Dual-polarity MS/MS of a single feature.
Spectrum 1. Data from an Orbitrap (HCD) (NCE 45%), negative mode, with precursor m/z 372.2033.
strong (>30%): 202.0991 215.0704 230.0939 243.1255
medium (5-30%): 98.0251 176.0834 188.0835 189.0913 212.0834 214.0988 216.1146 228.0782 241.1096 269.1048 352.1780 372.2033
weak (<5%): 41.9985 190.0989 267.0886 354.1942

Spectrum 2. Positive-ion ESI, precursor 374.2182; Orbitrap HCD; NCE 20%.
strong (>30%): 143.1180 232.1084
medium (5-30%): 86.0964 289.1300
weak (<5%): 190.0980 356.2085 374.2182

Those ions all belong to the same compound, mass 373.2106 from 372.2033 as [M-H]-, 373.2109 from 374.2182 as [M+H]+.
1. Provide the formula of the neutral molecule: C19H27N5O3
2. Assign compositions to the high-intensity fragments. from the [M+H]+ precursor, 289.1300 C14H17N4O3+; 232.1084 C12H14N3O2+; 190.0980 C10H12N3O+; 143.1180 C7H15N2O+; 86.0964 C5H12N+
3. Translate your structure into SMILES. Cc1nn(C)c2[nH]c(=O)c(CCC(=O)NCC(=O)N3CCCCC3)c(C)c12
